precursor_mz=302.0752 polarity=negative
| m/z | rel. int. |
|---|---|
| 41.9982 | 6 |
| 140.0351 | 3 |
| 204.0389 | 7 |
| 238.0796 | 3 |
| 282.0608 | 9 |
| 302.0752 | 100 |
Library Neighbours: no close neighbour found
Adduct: [M-H]-
Candidate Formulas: C8H11F2N9S (-0.5 ppm), C12H12F3N3O3 (-2.0 ppm), C9H13N5O7 (+3.2 ppm), C13H16F2NO3P (-3.7 ppm), C7H15F2N5O4S (+3.9 ppm); 25 CHNOPSFCl formulas within 5 ppm
Formula: C12H12F3N3O3
Precursor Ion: C12H11F3N3O3-
Groups: carboxylic acid; amide; pyrimidine; trifluoromethyl
Smiles: Cc1cc(C(F)(F)F)nc(C(=O)NCC2(C(=O)O)CC2)n1
Instrument: Orbitrap ID-X
Collision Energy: NCE 20%
